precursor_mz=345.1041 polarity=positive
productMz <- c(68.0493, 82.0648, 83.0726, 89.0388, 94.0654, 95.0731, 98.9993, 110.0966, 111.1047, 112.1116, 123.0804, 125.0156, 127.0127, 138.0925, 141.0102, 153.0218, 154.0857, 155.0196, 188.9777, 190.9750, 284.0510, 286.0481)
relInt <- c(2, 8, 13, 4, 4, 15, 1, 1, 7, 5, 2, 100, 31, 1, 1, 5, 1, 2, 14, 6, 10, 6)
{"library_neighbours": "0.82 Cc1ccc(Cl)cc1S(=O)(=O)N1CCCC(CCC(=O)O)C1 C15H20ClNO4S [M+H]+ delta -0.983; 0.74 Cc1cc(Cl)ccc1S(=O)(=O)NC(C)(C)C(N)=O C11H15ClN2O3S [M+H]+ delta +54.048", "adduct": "[M+H]+", "candidate_formulas": "C15H21ClN2O3S (+2.0 ppm), C10H21N2O9P (-4.8 ppm), C14H18FN2O5P (+9.0 ppm); 97 CHNOPSFCl formulas within 10 ppm", "formula": "C15H21ClN2O3S", "fragments": "188.9777 C7H6ClO2S+, 125.0156 C7H6Cl+, 95.0731 C6H9N+", "groups": "amide, sulfonamide, benzene ring, aryl chloride", "smiles": "Cc1cc(Cl)ccc1S(=O)(=O)N1CCCC(CC(N)=O)CC1", "instrument": "Bruker timsTOF Pro 2", "collision_energy": "40 eV", "ccs": "175.0"}
